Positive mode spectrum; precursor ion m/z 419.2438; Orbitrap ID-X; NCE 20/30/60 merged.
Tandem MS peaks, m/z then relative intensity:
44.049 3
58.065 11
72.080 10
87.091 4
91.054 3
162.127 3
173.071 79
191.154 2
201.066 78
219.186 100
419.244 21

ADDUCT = [M+H]+
NEUTRAL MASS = 418.2369
FORMULA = C25H30N4O2
FRAGMENTS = 219.186 C14H23N2+; 201.066 C11H9N2O2+; 173.071 C10H9N2O+; 72.080 C4H10N+; 58.065 C3H8N+
DIAGNOSTIC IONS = 91.054 = benzyl/tropylium
RDBE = 13
SMILES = O=C(CCc1nc2ccccc2c(=O)[nH]1)N1CCCN(CCCc2ccccc2)CC1
